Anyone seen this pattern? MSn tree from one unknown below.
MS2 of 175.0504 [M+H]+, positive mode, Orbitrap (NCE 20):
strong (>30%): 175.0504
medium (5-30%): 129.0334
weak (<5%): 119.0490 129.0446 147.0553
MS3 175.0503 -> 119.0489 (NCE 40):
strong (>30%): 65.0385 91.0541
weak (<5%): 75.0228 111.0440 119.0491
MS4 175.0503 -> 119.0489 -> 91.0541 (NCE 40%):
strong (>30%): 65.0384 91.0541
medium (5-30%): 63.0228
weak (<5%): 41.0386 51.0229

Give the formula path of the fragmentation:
C9H7N2O2+ -(CN2O)-> C8H7O+ -(CO)-> C7H7+
Provide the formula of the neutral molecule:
C9H6N2O2
So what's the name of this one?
cinnoline-3-carboxylic acid
Identify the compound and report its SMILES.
O=C(O)c1cc2ccccc2nn1
